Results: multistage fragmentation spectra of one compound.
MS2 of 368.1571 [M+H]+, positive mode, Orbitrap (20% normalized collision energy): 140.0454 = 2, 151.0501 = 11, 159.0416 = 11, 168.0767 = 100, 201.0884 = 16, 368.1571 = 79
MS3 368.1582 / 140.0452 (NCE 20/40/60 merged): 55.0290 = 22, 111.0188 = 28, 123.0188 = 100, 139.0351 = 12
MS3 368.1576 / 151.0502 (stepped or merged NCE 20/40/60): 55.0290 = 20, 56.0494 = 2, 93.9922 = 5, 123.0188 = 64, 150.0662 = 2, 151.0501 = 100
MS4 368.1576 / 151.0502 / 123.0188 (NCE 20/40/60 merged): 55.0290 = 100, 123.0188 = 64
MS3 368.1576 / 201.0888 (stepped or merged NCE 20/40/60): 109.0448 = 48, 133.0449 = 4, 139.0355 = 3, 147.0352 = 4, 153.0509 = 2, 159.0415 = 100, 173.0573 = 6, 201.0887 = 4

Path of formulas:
C18H21F3N3O2+, minus C13H15F3 gives C5H6N3O2+
C18H21F3N3O2+, minus C11H14F3N gives C7H7N2O2+, minus C2H4 gives C5H3N2O2+
C18H21F3N3O2+, minus C7H9N3O2 gives C11H12F3+
formula	C18H20F3N3O2
smiles	CC(C)C(NC(=O)c1cnn2c1OCCC2)c1cccc(C(F)(F)F)c1
name	N-{2-methyl-1-[3-(trifluoromethyl)phenyl]propyl}-5H,6H,7H-pyrazolo[3,2-b][1,3]oxazine-3-carboxamide
